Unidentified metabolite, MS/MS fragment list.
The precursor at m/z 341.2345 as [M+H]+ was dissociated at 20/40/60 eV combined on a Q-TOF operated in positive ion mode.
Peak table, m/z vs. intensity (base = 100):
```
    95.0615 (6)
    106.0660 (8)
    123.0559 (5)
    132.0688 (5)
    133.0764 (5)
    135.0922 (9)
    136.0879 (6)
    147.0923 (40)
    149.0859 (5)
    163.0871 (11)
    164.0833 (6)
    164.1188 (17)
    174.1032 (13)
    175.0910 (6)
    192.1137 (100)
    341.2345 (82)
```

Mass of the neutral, [M+H]+ basis: 341.2345 - 1.0073 = 340.2272 Da
Q: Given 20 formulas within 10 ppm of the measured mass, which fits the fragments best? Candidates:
C17H29FN4O2 -0.7 ppm, 92%
C12H30ClFN8 +1.8 ppm, 50%
C20H28N4O +2.7 ppm, 95%
C13H25FN10 +7.2 ppm, 86%
C17H32N4OS -7.2 ppm, 95%
Rather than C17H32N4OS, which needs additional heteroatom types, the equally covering C20H28N4O is selected (+2.7 ppm, RDBE 9).
Given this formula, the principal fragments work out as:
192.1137 C10H14N3O+, loss of C10H15N
174.1032 C10H12N3+, loss of C10H17NO
164.1188 C9H14N3+, loss of C11H15NO
163.0871 C9H11N2O+, loss of C11H18N2
147.0923 C9H11N2+, loss of C11H18N2O
135.0922 C8H11N2+, loss of C12H18N2O
106.0660 C7H8N+, loss of C13H21N3O
This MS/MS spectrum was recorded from CCc1ccc(NC(=O)c2cn(C)nc2C2CCCNC2)cc1CC, which has the formula C20H28N4O.
